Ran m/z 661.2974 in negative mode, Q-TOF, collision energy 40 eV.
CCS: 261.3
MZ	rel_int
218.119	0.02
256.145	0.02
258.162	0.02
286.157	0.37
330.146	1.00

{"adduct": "[2M-H]-", "formula": "C17H21N3O4", "precursor_ion": "C34H41N6O8-", "groups": "carboxylic acid; amide; piperidine; furan; pyrazole", "smiles": "CC(C)c1occc1C(=O)N1CCC(n2cc(C(=O)O)cn2)CC1"}
